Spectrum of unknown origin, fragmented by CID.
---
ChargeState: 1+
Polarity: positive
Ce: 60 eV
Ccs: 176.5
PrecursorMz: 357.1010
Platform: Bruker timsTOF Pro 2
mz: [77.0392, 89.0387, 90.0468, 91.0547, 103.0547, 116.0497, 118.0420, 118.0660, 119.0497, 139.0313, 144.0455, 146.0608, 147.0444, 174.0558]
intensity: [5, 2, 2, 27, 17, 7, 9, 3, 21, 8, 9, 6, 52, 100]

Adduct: [M+H]+. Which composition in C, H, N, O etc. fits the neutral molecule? C19H17ClN2O3. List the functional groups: amide; imide; benzene ring; aryl chloride. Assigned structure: c1cc(Cl)cc(CCNC(=O)CN2C(=O)c3ccc(C)cc3C2=O)c1.
